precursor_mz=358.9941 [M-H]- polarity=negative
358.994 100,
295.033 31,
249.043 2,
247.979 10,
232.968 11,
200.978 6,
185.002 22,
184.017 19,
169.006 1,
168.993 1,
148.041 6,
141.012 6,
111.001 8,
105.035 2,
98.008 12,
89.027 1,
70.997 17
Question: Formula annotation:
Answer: C13H13ClN2O4S2
Question: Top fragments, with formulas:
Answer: 247.979 C8H7ClNO4S-, 232.968 C8H6ClO4S-, 200.978 C8H6ClO2S-, 141.012 C7H6ClO-, 111.001 C6H4Cl-, 98.008 C4H4NS-
Question: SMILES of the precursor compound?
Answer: COC(=O)c1ccc(S(=O)(=O)NCCc2cscn2)cc1Cl
Question: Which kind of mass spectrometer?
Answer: Bruker timsTOF Pro 2
Question: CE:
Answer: 20/40/60 eV combined
Question: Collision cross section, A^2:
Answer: 181.3
